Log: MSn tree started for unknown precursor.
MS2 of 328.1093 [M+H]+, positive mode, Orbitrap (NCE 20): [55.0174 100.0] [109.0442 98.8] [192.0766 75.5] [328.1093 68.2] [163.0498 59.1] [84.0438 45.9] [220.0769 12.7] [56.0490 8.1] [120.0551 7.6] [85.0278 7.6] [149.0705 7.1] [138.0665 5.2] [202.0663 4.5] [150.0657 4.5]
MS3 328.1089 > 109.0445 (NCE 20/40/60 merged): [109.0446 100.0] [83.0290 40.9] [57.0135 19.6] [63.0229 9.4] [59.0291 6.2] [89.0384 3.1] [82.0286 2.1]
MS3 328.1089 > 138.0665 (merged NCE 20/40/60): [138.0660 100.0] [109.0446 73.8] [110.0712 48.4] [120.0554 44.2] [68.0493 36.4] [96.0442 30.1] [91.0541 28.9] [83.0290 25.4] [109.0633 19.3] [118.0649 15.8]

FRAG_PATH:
C17H15FN3O3+ -(C10H9N3O3)-> C7H6F+
C17H15FN3O3+ -(C11H7FO2)-> C6H8N3O+
1. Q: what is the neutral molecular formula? C17H14FN3O3
2. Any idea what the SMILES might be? O=C(Cc1ccc(F)cc1)N1CC(c2nc(-c3ccco3)no2)C1
